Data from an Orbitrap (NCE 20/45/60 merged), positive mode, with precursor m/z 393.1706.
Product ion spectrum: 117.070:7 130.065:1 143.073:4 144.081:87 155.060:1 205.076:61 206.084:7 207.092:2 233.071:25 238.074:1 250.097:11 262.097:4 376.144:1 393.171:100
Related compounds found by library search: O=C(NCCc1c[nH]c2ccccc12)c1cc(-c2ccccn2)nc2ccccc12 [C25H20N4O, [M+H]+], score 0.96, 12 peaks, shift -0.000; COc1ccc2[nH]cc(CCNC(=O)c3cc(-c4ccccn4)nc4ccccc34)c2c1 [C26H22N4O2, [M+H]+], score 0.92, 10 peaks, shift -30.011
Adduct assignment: [M+H]+
Formulas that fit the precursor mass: C19H27F3O3S (+0.1 ppm), C25H20N4O (-1.0 ppm), C24H24O5 (+2.4 ppm), C22H21FN4O2 (-3.9 ppm); 57 CHNOPSFCl formulas within 5 ppm
Neutral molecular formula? C25H20N4O
Determine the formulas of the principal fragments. 233.071 C15H9N2O+, 205.076 C14H9N2+, 144.081 C10H10N+
Structural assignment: O=C(NCCc1c[nH]c2ccccc12)c1cc(-c2cccnc2)nc2ccccc12
